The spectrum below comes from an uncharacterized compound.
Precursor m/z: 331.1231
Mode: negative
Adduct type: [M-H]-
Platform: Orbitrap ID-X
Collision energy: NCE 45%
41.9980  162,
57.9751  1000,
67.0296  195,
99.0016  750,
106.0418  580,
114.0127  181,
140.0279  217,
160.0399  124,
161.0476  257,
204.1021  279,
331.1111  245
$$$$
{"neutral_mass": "332.1307", "precursor_ion": "C16H19N4O2S-", "fragments": "204.1021 C12H14NO2-; 99.0016 C3H3N2S-; 67.0296 C3H3N2-", "diagnostic_ions": "41.9980 = cyanate", "formula": "C16H20N4O2S", "rdbe": "9", "groups": "amide; benzene ring", "smiles": "C(C)(C)Oc1ccc(C(=O)NC2CN(c3nnc(C)s3)C2)cc1"}
